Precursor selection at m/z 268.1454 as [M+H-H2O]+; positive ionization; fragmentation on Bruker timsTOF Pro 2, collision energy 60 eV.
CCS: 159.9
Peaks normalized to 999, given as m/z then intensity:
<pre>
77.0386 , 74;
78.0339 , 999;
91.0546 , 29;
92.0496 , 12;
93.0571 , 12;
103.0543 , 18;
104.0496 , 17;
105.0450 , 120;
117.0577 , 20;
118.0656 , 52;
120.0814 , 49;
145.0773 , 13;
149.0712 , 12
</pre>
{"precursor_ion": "C16H18N3O+", "fragments": "120.0814 C8H10N+, 118.0656 C8H8N+, 105.0450 C6H5N2+, 78.0339 C5H4N+, 77.0386 C6H5+", "diagnostic_ions": "91.0546 = benzyl/tropylium, 77.0386 = phenyl", "formula": "C16H19N3O2", "smiles": "COc1ccc(C(C)N(C)c2cc(C(N)=O)ccn2)cc1"}
